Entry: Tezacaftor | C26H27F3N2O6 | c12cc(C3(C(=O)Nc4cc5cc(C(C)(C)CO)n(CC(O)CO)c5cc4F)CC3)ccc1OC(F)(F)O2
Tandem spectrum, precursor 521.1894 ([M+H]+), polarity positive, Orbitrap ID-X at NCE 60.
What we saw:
{"peaks": [[131.0489, 999], [103.0540, 675], [197.0406, 551], [223.0875, 328], [163.0664, 199], [149.0508, 85], [229.0769, 72], [175.0665, 41], [217.0769, 38], [189.0822, 38], [224.0953, 37], [237.1031, 34], [243.0924, 33], [148.0555, 32], [359.0632, 32], [205.0769, 28], [387.0946, 26], [201.0823, 23]]}
